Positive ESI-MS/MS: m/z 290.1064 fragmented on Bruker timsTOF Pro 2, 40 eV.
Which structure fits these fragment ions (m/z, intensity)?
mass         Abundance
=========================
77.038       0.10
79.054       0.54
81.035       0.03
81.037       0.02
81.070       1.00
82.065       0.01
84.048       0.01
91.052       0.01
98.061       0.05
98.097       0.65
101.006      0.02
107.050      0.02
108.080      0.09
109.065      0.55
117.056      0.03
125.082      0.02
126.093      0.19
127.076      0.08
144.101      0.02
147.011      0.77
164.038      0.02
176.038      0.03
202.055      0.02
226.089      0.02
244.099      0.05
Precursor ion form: [M+H]+. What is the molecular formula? C12H19NO5S. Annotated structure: O=C(O)C(CNC(=O)C1CCCS1(=O)=O)CC1CC1. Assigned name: 2-(cyclopropylmethyl)-3-[(1,1-dioxo-1lambda6-thiolan-2-yl)formamido]propanoic acid.
